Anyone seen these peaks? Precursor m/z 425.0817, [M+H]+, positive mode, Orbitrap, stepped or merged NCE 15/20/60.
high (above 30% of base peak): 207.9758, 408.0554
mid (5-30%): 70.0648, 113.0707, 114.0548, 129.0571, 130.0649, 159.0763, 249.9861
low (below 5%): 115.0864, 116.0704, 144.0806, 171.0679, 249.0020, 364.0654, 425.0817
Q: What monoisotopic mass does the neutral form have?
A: 424.0746
Q: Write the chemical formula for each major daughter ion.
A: 408.0554 C17H19BrN3O4+, 207.9758 C9H7BrN+, 70.0648 C4H8N+
Q: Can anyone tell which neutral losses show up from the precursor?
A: H3N (ammonia) to 408.0554
Q: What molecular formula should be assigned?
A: C17H21BrN4O4
Q: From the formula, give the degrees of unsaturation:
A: 9
Q: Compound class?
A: Amino acids, peptides, and analogues
Q: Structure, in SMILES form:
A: NC(=O)NCCCC(NC(=O)CCn1ccc2c(Br)cccc21)C(=O)O
Q: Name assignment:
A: EiM08-12025
